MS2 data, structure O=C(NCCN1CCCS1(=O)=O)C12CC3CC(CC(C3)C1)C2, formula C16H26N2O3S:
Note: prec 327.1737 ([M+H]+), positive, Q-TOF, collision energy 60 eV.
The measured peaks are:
{"peaks": [[67.0543, 2], [77.0388, 7], [79.0543, 14], [81.0697, 4], [91.0542, 5], [93.0700, 20], [107.0859, 16], [135.1173, 100], [206.1542, 6]]}
Collision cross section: 174.8
